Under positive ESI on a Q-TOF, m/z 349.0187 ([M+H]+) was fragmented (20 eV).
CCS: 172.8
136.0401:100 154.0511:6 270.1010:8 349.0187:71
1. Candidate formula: C15H13BrN2O3
2. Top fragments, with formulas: 270.1010 C15H14N2O3+; 136.0401 C7H6NO2+
3. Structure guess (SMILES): O=C(c1coc(C2CC2)n1)N1CCOc2c(Br)cccc21
